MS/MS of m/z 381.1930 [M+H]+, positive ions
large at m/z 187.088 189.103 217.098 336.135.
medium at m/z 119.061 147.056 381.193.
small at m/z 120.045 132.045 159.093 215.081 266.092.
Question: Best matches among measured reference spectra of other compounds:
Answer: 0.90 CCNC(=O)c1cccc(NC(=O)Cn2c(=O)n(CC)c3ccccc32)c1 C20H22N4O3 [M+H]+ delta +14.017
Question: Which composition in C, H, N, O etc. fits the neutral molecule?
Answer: C21H24N4O3
Question: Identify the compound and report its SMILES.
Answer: CCCn1c(=O)n(CC(=O)Nc2cccc(C(=O)N(C)C)c2)c2ccccc21
Question: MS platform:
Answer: Bruker timsTOF Pro 2
Question: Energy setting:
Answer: stepped 20/40/60 eV
Question: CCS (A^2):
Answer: 185.3
